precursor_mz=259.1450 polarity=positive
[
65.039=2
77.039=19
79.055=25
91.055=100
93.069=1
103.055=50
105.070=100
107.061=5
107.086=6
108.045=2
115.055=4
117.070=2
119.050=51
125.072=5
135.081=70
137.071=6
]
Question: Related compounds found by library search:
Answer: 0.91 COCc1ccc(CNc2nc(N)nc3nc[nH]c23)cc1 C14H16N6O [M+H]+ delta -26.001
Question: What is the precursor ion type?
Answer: [M+H]+
Question: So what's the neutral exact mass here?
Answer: 258.1368
Question: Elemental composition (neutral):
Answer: C15H18N2O2
Question: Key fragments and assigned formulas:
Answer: 135.081 C9H11O+, 105.070 C8H9+, 91.055 C7H7+
Question: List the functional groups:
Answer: alcohol; methoxy; benzene ring; pyridine
Question: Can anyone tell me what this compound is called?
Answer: [6-({[4-(methoxymethyl)phenyl]methyl}amino)pyridin-3-yl]methanol
Question: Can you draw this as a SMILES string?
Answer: COCc1ccc(CNc2ccc(CO)cn2)cc1
Question: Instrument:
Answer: Bruker timsTOF Pro 2
Question: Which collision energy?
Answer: 40 eV
Question: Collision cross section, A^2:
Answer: 164.4
